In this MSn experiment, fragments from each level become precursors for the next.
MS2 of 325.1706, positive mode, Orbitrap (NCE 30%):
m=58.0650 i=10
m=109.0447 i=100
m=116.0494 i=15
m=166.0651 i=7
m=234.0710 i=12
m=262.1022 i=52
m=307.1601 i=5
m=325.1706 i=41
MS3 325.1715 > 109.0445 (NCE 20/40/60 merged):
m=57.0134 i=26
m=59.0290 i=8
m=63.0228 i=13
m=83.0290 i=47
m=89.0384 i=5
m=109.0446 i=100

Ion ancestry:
C20H22FN2O+ -(C13H16N2O)-> C7H6F+
adduct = [M+H]+
formula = C20H21FN2O
class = Benzenoids > Benzene and substituted derivatives > Phenylbutylamines
name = Escitalopram
smiles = CN(C)CCCC1(c2ccc(F)cc2)OCc2cc(C#N)ccc21
